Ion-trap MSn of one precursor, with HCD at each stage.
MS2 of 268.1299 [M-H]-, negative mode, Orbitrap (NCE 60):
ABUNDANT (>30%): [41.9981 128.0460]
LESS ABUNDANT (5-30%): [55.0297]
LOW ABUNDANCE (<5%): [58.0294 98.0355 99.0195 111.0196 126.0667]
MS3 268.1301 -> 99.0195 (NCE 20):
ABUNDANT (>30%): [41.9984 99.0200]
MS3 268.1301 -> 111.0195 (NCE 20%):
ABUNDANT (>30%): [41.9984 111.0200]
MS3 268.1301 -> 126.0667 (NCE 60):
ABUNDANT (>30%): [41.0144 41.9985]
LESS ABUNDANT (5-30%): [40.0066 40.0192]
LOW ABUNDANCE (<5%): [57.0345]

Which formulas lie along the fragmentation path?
C12H18N3O4- -(C9H15NO2)-> C3H3N2O2-
C12H18N3O4- -(C8H15NO2)-> C4H3N2O2-
C12H18N3O4- -(C7H10O3)-> C5H8N3O-
Formula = C12H19N3O4
Smiles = C1CCCCC1(O)CC(=O)NCCc1nc(=O)o[nH]1
